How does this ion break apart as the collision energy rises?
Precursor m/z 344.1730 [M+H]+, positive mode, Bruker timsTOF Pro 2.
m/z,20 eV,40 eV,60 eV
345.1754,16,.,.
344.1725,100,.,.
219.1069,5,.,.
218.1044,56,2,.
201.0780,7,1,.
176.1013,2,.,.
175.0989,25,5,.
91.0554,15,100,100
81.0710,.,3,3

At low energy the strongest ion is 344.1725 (C17H22N5O3+), but at high energy 91.0554 (C7H7+) outgrows it.
Question: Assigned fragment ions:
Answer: 218.1044 C10H12N5O+; 175.0989 C9H11N4+; 91.0554 C7H7+
Question: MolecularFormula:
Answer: C17H21N5O3
Question: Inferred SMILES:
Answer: O=C(Nc1ncn(Cc2ccccc2)n1)NC1CCC(C(=O)O)CC1
